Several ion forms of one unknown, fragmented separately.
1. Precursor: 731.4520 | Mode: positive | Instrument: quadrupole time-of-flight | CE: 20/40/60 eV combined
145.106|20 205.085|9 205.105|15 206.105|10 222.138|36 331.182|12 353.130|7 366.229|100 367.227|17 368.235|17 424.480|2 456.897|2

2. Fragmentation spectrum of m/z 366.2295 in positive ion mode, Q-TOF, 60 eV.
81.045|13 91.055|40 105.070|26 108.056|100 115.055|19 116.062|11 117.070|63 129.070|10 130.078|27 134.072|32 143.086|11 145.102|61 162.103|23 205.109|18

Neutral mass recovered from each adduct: 365.2224 from 731.4520 as [2M+H]+; 365.2222 from 366.2295 as [M+H]+.
Question: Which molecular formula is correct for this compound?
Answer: C21H27N5O
Question: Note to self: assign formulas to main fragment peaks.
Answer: from the [M+H]+ precursor, 145.102 C11H13+; 134.072 C7H8N3+; 117.070 C9H9+; 108.056 C5H6N3+; 91.055 C7H7+
Question: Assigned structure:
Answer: CC1CCC(NC(=O)NC2CCN(c3cccnn3)CC2)c2ccccc21
